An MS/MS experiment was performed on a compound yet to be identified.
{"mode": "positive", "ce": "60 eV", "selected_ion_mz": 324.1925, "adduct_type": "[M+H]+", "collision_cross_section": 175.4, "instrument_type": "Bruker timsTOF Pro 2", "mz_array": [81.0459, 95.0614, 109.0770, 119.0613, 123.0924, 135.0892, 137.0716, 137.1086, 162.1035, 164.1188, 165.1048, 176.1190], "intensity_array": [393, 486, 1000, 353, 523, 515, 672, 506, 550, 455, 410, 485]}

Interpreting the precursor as [M+H]+ gives M = 324.1925 - 1.0073, i.e. 323.1852 Da.
Accurate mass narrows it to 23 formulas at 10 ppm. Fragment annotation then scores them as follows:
C17H21N7 -1.9 ppm, 85%
C16H25N3O4 +2.2 ppm, 100%
C14H22FN7O -5.5 ppm, 92%
C17H26FN3S +6.4 ppm, 75%
C16H26ClN5 -7.6 ppm, 92%
The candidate C16H25N3O4 wins on explained fragment intensity; error +2.2 ppm, RDBE 6.
Breaking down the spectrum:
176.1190 C10H14N3+, loss of C6H12O4
162.1035 C9H12N3+, loss of C7H14O4
137.1086 C8H13N2+, loss of C8H13NO4
137.0716 C7H9N2O+, loss of C9H17NO3
123.0924 C7H11N2+, loss of C9H15NO4
109.0770 C6H9N2+, loss of C10H17NO4
95.0614 C5H7N2+, loss of C11H19NO4
Annotation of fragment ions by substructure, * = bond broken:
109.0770 *C(*)c1nccn1CC
95.0614 *c1nccn1CC
ID: CCn1ccnc1C1OCCC1NC(=O)COCC1CCCO1  FORMULA: C16H25N3O4
